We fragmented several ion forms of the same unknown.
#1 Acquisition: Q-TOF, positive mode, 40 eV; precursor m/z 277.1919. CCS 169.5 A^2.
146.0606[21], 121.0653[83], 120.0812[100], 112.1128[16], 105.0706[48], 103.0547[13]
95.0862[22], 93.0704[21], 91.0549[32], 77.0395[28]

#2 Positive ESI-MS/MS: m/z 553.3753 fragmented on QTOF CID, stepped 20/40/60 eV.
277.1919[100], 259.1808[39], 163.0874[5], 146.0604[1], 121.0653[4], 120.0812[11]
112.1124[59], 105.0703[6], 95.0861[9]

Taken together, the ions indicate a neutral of 276.1846 from 277.1919 as [M+H]+; 276.1840 from 553.3753 as [2M+H]+.
Elemental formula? C16H24N2O2
Major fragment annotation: from the [2M+H]+ precursor, 277.1919 C16H25N2O2+; 259.1808 C16H23N2O+; 120.0812 C8H10N+; 112.1124 C7H14N+; 95.0861 C7H11+
Structural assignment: CCC1(CNC(=O)NCc2cccc(CO)c2)CCC1
